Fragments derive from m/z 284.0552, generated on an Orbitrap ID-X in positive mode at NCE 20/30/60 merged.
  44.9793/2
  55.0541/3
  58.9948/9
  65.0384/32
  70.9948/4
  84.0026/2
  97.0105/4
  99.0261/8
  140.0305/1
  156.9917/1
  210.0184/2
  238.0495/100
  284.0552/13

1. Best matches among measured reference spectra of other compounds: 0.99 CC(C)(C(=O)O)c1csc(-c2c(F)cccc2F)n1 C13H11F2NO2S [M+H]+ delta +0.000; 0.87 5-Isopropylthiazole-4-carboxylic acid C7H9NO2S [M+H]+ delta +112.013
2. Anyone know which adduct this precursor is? [M+H]+
3. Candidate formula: C13H11F2NO2S
4. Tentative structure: c1c(F)ccc(F)c1-c1nc(C(C)(C)C(=O)O)cs1
